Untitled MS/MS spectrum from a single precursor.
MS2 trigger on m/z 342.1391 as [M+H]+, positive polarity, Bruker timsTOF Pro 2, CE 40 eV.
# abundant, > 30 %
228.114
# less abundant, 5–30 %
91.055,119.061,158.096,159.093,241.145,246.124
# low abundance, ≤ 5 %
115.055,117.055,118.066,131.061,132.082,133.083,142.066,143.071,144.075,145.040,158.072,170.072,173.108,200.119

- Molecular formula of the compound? C17H19N5OS
- Which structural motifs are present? amide; benzene ring; thiazole
- Which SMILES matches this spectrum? Cc1nc(C(=O)N(C)c2nccs2)nn1-c1ccccc1C(C)C
